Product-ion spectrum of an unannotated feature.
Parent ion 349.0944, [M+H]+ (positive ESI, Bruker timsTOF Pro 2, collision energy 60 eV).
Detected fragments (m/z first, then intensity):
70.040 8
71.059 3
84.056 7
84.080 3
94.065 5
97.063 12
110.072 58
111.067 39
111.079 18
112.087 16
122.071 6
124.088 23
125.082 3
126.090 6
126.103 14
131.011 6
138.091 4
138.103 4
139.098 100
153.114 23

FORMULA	C13H15F3N4O2S
SMILES	c1(F)c(F)cc(S(=O)(=O)NCc2nnc(C(C)C)n2C)cc1F
